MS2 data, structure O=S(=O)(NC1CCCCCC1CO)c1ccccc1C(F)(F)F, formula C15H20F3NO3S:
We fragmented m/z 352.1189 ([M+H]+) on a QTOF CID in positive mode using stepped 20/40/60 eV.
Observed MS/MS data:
145.0264 100
109.1014 86
208.9885 72
226.0151 66
206.0089 44
186.0027 40
102.0340 29
165.9963 19
CCS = 191.8
